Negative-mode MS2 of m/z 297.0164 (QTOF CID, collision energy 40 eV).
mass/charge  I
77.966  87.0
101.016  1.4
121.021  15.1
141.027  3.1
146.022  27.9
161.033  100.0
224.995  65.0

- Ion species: [M-H]-
- Formula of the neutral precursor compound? C9H9F3N2O4S
- SMILES: O=C(O)CCNS(=O)(=O)c1cccnc1C(F)(F)F
